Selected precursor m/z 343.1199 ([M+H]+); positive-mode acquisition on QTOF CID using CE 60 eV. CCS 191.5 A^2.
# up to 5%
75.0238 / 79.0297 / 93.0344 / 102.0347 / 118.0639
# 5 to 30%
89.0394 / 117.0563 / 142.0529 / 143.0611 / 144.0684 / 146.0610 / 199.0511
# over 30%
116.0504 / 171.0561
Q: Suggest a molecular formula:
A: C20H14N4O2
Q: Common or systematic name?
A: 3-(pyrazin-2-yloxy)-N-(quinolin-5-yl)benzamide
Q: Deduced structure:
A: c1ccc(Oc2cnccn2)cc1C(=O)Nc1cccc2ncccc12
